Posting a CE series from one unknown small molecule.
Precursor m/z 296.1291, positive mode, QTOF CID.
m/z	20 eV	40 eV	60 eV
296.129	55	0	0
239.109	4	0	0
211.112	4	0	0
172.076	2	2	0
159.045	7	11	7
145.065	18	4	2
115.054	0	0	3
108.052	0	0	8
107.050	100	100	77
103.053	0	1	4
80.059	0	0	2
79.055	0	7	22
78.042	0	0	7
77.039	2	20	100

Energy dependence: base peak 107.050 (C7H7O+) at low CE -> 77.039 (C6H5+) at high CE.
1. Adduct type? [M+H]+
2. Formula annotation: C18H17NO3
3. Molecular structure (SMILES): Cc1c(C(=O)N(C)Cc2cccc(O)c2)oc2ccccc12
4. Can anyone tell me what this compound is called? N-[(3-hydroxyphenyl)methyl]-N,3-dimethyl-1-benzofuran-2-carboxamide
